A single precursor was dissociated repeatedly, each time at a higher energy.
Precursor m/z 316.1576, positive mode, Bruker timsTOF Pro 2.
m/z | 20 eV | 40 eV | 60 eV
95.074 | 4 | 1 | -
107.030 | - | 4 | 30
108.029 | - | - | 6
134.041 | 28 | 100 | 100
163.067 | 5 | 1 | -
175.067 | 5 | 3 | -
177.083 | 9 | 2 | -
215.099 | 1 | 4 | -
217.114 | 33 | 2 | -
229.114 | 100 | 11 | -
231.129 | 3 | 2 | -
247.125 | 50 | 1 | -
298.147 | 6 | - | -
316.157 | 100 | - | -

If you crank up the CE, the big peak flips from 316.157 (C16H19FN5O+) to 134.041 (C8H5FN+).
Q: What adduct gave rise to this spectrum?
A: [M+H]+
Q: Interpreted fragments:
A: 247.125 C14H16FN2O+, 229.114 C14H14FN2+, 217.114 C13H14FN2+, 134.041 C8H5FN+, 107.030 C7H4F+
Q: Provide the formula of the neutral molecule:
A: C16H18FN5O
Q: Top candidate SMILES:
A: Fc1ccc(CN2CCCC(O)(Cn3ccnn3)C2)c(C#N)c1
Q: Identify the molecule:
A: 5-fluoro-2-({3-hydroxy-3-[(1H-1,2,3-triazol-1-yl)methyl]piperidin-1-yl}methyl)benzonitrile
